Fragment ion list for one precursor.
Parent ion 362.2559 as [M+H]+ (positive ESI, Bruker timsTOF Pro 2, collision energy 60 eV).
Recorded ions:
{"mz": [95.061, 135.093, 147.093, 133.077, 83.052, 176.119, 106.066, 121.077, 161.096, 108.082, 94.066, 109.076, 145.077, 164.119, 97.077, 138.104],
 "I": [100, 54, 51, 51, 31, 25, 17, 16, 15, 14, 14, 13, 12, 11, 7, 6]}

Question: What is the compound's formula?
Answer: C19H31N5O2
Question: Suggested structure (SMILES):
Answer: CN(C)C(=O)CCN1CC(CNC(=O)C2(C)CC2)C(c2cncn2C)C1
